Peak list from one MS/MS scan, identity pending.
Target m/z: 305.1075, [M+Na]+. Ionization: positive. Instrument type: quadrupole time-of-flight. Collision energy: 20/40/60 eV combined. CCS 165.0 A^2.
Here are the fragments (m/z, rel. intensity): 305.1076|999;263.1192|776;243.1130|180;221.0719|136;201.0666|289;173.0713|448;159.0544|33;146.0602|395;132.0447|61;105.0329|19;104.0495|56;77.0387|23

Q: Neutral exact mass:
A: 282.1180
Q: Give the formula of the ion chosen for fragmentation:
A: C14H16F2N2NaO2+
Q: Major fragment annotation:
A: 263.1192 C14H16FN2O2+, 243.1130 C14H15N2O2+, 221.0719 C11H10FN2O2+, 201.0666 C11H9N2O2+, 173.0713 C10H9N2O+, 132.0447 C8H6NO+, 104.0495 C7H6N+
Q: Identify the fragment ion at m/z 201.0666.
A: C11H9N2O2+
Q: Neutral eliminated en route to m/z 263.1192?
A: FNa
Q: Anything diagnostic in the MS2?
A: 77.0387 = phenyl
Q: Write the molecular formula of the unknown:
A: C14H16F2N2O2
Q: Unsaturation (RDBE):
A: 7
Q: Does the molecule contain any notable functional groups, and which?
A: amide; benzene ring
Q: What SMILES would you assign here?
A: Cc1nc2c(C(=O)N(CC(F)F)C(C)C)cccc2o1
